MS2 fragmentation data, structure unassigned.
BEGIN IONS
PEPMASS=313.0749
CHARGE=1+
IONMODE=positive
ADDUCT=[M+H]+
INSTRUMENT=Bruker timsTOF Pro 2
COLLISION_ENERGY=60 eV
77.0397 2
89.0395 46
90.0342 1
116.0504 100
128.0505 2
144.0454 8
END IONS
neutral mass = 312.0666
precursor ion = C17H14ClN2O2+
fragments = 144.0454 C9H6NO+, 116.0504 C8H6N+, 89.0395 C7H5+
diagnostic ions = 77.0397 = phenyl
formula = C17H13ClN2O2
rdbe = 12
groups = amide, benzene ring, aryl chloride
smiles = Cc1ccc(NC(=O)c2coc(-c3ccccc3)n2)c(Cl)c1
